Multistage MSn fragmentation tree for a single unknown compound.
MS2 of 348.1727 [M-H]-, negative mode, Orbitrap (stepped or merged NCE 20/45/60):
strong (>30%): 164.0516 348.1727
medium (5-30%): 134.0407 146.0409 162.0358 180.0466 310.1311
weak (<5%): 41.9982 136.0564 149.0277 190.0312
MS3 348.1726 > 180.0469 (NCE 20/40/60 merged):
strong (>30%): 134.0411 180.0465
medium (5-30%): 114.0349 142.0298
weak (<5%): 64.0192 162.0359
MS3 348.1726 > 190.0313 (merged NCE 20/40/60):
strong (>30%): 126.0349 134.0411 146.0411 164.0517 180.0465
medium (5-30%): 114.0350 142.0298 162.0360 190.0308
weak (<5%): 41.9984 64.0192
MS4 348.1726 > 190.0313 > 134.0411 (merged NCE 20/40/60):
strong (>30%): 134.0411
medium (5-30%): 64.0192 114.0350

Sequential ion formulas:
C18H23FN3O3- -(C9H16N2O)-> C9H7FNO2-
C18H23FN3O3- -(C8H18N2O)-> C10H5FNO2- -(C2O2)-> C8H5FN-
Q: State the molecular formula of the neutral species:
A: C18H24FN3O3
Q: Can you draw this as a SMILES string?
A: CC1(C)CN(CCNC(=O)C2CC(=O)Nc3cc(F)ccc32)CCO1
